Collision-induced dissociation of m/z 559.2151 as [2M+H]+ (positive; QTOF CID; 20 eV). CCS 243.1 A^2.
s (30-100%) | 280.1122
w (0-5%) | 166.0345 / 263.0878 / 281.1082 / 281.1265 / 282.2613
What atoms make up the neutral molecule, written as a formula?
C13H17N3O2S
Proposed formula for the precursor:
C26H35N6O4S2+
How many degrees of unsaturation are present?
7
